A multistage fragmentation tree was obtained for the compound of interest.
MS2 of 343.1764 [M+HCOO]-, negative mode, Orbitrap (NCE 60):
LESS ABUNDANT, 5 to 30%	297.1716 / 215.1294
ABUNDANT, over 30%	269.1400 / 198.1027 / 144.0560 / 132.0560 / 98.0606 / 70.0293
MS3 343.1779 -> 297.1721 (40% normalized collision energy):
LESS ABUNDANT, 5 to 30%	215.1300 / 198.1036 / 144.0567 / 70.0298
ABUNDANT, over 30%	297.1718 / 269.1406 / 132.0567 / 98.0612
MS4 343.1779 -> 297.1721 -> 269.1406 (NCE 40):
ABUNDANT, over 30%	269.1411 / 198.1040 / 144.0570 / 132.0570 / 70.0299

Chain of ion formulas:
C18H23N4O3- -(CH2O2)-> C17H21N4O- -(C2H4)-> C15H17N4O-
FORMULA	C17H22N4O
SMILES	O=C(NC1CCN(c2nc3ccccc3[nH]2)CC1)C1CCC1
